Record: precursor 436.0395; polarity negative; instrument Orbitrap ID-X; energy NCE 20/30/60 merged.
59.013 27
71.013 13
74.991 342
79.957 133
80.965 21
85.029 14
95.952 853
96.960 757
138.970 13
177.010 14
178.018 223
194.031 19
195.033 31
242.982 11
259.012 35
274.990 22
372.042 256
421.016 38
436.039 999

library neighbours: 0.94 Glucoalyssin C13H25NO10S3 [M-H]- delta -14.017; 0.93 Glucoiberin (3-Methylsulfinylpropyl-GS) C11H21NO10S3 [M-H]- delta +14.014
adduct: [M-H]-
formula: C12H23NO10S3
fragments: 96.960 HO4S-; 95.952 O4S-; 74.991 C2H3OS-
rdbe: 2
np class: Amino acids and Peptides; Amino acid glycosides; Glucosinolates
smiles: C[S+]([O-])CCCCC(=NOS(=O)(=O)O)SC1OC(CO)C(O)C(O)C1O
name: Glucoraphanin
reported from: Brassica oleracea, Brassica rapa, Raphanus sativus, Lepidium draba, among others
